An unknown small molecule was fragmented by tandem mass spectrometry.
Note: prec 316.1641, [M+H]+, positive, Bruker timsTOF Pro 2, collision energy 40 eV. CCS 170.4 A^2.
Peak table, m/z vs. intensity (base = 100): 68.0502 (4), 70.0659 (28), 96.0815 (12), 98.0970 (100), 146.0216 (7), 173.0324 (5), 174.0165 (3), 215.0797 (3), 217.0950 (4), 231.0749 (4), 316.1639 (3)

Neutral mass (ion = [M+H]+): 316.1641 - 1.0073 = 315.1568 Da.
Searched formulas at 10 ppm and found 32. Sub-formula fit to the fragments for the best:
C10H26FN5OS2 +1.7 ppm, 69%
C10H26N3O6P +2.9 ppm, 74%
C15H20F3N3O +3.1 ppm, 74%
C13H17N9O +3.9 ppm, 74%
C12H21N5O5 +8.1 ppm, 70%
C15H20F3N3O or C13H17N9O? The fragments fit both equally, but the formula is C15H20F3N3O (+3.1 ppm, RDBE 6).
Fragment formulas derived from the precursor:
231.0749 C10H10F3N2O+, loss of C5H11N
173.0324 C7H4F3N2+, loss of C8H17NO
146.0216 C6H3F3N+, loss of C9H18N2O
98.0970 C6H12N+, loss of C9H9F3N2O
96.0815 C6H10N+, loss of C9H11F3N2O
70.0659 C4H8N+, loss of C11H13F3N2O; pyrrolinium (proline/pyrrolidine immonium)
68.0502 C4H6N+, loss of C11H15F3N2O
The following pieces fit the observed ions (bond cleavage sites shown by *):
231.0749 *C(*)N(CC)C(=O)c1cccc(C(F)(F)F)n1
146.0216 *c1cccc(C(F)(F)F)n1
98.0970 *C1CCN(CC)C1
96.0815 *C1CCN(CC)C1
The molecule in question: N-ethyl-N-(1-ethylpyrrolidin-3-yl)-6-(trifluoromethyl)pyridine-2-carboxamide (C15H20F3N3O), SMILES CCN1CCC(N(CC)C(=O)c2cccc(C(F)(F)F)n2)C1.
